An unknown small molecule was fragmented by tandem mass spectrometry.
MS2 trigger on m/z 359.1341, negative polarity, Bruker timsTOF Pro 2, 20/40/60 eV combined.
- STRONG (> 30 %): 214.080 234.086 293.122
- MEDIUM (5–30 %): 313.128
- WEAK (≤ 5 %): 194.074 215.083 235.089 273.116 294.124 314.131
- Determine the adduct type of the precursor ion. [M+HCOO]-
- Which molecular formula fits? C14H17F3N4O
- Proposed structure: Cc1nn(CC(F)(F)F)c(C)c1CC(=O)NCc1ccc[nH]1
- Any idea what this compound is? 2-[3,5-dimethyl-1-(2,2,2-trifluoroethyl)-1H-pyrazol-4-yl]-N-[(1H-pyrrol-2-yl)methyl]acetamide
